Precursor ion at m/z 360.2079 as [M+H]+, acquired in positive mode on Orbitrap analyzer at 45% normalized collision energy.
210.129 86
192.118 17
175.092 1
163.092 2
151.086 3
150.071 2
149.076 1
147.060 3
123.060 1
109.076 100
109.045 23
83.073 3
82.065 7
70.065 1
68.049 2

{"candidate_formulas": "C20H26FN3O2 (-0.8 ppm), C17H30ClF4N (+0.9 ppm), C13H26FN9S (-2.7 ppm), C15H29F4N3S (-3.4 ppm), C13H31F2N5S2 (+4.8 ppm); 19 CHNOPSFCl formulas within 5 ppm", "formula": "C20H26FN3O2", "fragments": "210.129 C12H17FNO+; 109.076 C6H9N2+; 109.045 C7H6F+", "diagnostic_ions": "109.045 = fluorobenzyl", "smiles": "Cc1n[nH]c(C)c1CCC(=O)N1CCC(CO)(Cc2ccc(F)cc2)C1"}
